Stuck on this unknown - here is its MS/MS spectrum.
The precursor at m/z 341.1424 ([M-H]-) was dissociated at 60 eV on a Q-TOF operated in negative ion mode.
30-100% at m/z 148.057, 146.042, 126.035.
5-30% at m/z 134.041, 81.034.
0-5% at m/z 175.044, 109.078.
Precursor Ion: C18H18FN4O2-
Formula: C18H19FN4O2
Groups: amide, benzene ring, indole, pyrazole, aryl fluoride
Smiles: O=C(Cc1c[nH]c2cc(F)ccc12)Nc1cnn(CC2CCCO2)c1
